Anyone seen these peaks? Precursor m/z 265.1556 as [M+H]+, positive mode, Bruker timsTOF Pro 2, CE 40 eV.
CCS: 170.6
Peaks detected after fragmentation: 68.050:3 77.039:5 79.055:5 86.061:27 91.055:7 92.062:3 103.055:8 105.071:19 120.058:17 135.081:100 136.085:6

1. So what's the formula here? C14H20N2O3
2. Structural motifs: amide; alcohol; methoxy; secondary amine; benzene ring; pyrrolidine
3. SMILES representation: COc1cc(CNC(=O)C2CC(O)CN2)ccc1C
4. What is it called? 4-hydroxy-N-[(3-methoxy-4-methylphenyl)methyl]pyrrolidine-2-carboxamide
